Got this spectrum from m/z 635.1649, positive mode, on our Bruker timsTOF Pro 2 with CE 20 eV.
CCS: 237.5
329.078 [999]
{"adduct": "[2M+Na]+", "formula": "C14H15ClN4O2"}
